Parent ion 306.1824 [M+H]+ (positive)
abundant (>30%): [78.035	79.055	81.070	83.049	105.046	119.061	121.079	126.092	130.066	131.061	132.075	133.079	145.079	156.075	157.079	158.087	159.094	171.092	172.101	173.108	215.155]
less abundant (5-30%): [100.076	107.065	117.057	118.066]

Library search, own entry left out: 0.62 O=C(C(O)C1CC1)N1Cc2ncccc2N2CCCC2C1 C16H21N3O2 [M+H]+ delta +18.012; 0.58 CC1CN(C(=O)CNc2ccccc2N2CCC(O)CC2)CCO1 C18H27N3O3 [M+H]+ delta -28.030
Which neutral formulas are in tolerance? C16H23N3O3 (+3.9 ppm), C14H20FN7 (-4.3 ppm), C13H24F5NO (-8.8 ppm), C21H23NO (-9.3 ppm), C16H26ClF2N (+9.6 ppm); 17 CHNOPSFCl formulas within 10 ppm
Formula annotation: C16H23N3O3
Precursor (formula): C16H24N3O3+
Q: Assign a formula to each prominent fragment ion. 171.092 C11H11N2+, 159.094 C10H11N2+, 105.046 C6H5N2+, 83.049 C5H7O+, 81.070 C6H9+
2D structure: CC(C)(CC1CCCN(c2cccc(C(=O)O)n2)C1)C(N)=O
Instrument: Bruker timsTOF Pro 2
Collision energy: 60 eV
